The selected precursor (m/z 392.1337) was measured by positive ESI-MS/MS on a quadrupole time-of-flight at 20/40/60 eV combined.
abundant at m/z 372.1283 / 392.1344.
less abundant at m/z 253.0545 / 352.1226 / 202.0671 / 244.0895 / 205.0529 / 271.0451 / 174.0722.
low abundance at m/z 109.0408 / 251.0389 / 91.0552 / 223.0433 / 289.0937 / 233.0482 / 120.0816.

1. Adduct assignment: [M+H]+
2. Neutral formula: C18H16F3N5O2
3. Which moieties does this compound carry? amide; methoxy; benzene ring; pyrazole; trifluoromethyl
4. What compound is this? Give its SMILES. COc1ccc(-n2ncc(C(=O)N(C)c3cccc(C)c3)c2C(F)(F)F)nn1
